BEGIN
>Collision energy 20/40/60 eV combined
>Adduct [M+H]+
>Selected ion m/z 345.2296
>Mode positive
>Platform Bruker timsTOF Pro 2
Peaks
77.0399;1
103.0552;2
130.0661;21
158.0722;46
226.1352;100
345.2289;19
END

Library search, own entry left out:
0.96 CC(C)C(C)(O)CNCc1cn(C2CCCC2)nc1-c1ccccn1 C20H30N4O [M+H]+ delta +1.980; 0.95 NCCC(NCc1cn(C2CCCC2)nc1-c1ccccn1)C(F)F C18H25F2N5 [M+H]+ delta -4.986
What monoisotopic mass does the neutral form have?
344.2212
Which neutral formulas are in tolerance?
C18H33ClN2O2 (-2.1 ppm), C19H28N4O2 (+3.2 ppm), C14H29ClN8 (+5.7 ppm), C16H29F5N2 (-8.0 ppm), C24H28N2 (-8.5 ppm); 21 CHNOPSFCl formulas within 10 ppm
Best-fit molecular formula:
C19H28N4O2
Peak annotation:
226.1352 C14H16N3+, 158.0722 C9H8N3+, 130.0661 C9H8N+
Loss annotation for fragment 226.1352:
C5H13NO2
SMILES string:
COCC(C)(O)CNCc1cn(C2CCCC2)nc1-c1ccccn1
Structure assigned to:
2-[({[1-cyclopentyl-3-(pyridin-2-yl)-1H-pyrazol-4-yl]methyl}amino)methyl]-1-methoxypropan-2-ol
